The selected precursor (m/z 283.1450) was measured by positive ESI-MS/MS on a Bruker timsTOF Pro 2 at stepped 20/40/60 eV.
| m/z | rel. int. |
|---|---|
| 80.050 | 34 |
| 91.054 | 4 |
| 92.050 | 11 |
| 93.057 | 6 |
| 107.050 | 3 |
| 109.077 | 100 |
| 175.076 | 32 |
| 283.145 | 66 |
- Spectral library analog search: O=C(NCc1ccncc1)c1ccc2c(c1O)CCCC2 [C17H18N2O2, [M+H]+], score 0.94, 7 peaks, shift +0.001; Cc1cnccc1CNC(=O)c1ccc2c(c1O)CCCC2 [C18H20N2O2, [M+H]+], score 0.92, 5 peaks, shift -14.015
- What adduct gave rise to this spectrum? [M+H]+
- Anyone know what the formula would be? C17H18N2O2
- Assign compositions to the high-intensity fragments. 175.076 C11H11O2+, 109.077 C6H9N2+, 80.050 C5H6N+
- What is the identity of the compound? 1-hydroxy-N-[(pyridin-3-yl)methyl]-5,6,7,8-tetrahydronaphthalene-2-carboxamide
- Output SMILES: O=C(NCc1cccnc1)c1ccc2c(c1O)CCCC2
